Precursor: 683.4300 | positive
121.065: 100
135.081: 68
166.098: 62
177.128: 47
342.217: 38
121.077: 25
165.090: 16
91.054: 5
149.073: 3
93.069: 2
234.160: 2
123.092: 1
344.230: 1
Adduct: [2M+H]+
Neutral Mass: 341.2103
Formula: C20H27N3O2
Rdbe: 9
Name: 3-[1-(2-methoxyphenyl)-2,2-dimethylpropyl]-1-methyl-1-[(pyridin-4-yl)methyl]urea
Smiles: COc1ccccc1C(NC(=O)N(C)Cc1ccncc1)C(C)(C)C
Instrument: Bruker timsTOF Pro 2
Collision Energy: 60 eV
Ccs: 264.5
